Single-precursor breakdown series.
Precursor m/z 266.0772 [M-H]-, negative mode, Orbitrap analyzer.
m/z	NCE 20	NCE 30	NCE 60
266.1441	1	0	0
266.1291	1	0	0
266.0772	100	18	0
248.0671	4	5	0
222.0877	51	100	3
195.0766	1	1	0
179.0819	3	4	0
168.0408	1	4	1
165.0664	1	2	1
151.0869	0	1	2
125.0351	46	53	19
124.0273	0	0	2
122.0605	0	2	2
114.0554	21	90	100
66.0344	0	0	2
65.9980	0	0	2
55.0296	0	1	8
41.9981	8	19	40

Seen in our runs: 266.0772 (C11H12N3O5-) tops the low-energy scan, 114.0554 (C5H8NO2-) tops the high-energy scan.
Question: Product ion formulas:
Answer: 222.0877 C10H12N3O3-; 125.0351 C5H5N2O2-; 114.0554 C5H8NO2-; 41.9981 CNO-
Question: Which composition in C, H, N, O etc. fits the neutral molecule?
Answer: C11H13N3O5
Question: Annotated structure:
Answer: Cn1c(=O)[nH]cc(C(=O)N2CCCC2C(=O)O)c1=O
